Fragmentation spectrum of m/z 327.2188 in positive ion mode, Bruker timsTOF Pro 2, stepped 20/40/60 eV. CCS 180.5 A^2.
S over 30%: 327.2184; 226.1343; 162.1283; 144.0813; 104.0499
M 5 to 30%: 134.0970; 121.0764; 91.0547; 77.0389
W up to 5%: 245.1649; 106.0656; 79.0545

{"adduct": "[M+H]+", "formula": "C19H26N4O", "fragments": "226.1343 C14H16N3+; 144.0813 C10H10N+; 104.0499 C7H6N+", "diagnostic_ions": "91.0547 = benzyl/tropylium, 77.0389 = phenyl", "groups": "amide; tertiary amine; benzene ring; pyrazole", "smiles": "CCN(CC)C(=O)C(c1ccccc1)N1CC(n2cc(C)cn2)C1"}
